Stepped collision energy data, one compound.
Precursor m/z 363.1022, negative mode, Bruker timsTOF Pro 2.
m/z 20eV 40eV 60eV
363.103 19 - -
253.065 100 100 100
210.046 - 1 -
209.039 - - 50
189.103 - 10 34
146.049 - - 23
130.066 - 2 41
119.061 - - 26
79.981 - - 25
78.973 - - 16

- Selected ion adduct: [M-H]-
- Write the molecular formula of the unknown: C17H20N2O5S
- 2D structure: N(C1C=CC(C(=O)O)C1)S(=O)(=O)c1ccc2c(c1)CCCN2C(C)=O
- Chemical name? 4-(1-acetyl-1,2,3,4-tetrahydroquinoline-6-sulfonamido)cyclopent-2-ene-1-carboxylic acid
